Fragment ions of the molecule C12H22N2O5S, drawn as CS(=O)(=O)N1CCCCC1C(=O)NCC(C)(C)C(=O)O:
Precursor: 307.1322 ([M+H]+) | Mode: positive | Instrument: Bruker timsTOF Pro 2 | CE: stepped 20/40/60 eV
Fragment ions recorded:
**Faint [<5%]** 307.133 [C12H23N2O5S+]
**Moderate [5-30%]** 261.127 [C11H21N2O3S+]
**Intense [>30%]** 84.082 [C5H10N+] / 162.059 [C6H12NO2S+] / 289.122 [C12H21N2O4S+]
Collision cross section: 164.3
